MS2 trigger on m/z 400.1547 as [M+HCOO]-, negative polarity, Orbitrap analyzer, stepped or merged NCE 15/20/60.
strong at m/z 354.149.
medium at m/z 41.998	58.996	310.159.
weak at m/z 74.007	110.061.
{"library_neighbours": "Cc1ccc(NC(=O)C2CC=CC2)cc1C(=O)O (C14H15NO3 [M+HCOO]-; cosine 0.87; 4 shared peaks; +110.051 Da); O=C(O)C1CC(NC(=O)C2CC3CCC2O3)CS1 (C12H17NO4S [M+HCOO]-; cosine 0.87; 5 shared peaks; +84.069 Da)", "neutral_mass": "355.1566", "formula": "C16H25N3O4S", "diagnostic_ions": "41.998 = cyanate", "smiles": "O=C(NC1CSC(C(=O)O)C1)C1CCN(C(=O)N2CCCC2)CC1"}
